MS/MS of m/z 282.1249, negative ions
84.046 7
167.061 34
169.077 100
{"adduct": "[M-H]-", "formula": "C16H17N3O2", "precursor_ion": "C16H16N3O2-", "fragments": "169.077 C11H9N2-; 167.061 C11H7N2-; 84.046 C4H6NO-", "smiles": "c1(-c2ccccc2)ncccc1NC(=O)N1CCC(O)C1", "instrument": "Bruker timsTOF Pro 2", "collision_energy": "40 eV", "ccs": "167.8"}
